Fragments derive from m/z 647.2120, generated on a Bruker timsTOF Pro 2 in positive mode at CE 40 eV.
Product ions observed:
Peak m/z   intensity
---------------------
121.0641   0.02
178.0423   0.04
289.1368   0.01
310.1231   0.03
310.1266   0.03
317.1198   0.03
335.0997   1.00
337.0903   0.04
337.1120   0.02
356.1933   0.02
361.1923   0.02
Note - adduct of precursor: [2M+Na]+. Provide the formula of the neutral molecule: C17H16N2O4. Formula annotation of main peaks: 335.0997 C17H16N2NaO4+. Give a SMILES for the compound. COc1cccc(CNC(=O)Cn2c(=O)oc3ccccc32)c1.
